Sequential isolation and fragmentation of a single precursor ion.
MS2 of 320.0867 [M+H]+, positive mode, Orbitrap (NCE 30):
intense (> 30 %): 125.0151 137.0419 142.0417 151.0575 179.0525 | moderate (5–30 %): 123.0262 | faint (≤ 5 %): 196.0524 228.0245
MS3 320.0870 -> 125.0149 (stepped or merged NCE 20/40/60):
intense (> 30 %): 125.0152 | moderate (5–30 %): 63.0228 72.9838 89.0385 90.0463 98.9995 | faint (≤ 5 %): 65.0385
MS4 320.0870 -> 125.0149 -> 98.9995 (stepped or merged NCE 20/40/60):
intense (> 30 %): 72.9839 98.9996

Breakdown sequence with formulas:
C17H19ClNOS+ -(C10H13NOS)-> C7H6Cl+ -(C2H2)-> C5H4Cl+
Q: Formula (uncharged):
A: C17H18ClNOS
Q: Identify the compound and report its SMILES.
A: Cc1ccc(SCCC(=O)NCc2ccccc2Cl)cc1
